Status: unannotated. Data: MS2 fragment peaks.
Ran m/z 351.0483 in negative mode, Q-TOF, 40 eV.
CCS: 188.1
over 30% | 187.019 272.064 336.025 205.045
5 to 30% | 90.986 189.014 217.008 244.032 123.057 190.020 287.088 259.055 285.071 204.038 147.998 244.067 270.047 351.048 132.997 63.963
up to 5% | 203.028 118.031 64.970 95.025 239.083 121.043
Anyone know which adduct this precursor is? [M-H]-. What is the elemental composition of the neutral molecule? C15H16N2O4S2. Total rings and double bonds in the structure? 9. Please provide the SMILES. COc1ccc(-c2csc(NC(=O)C3CCS(=O)(=O)C3)n2)cc1.
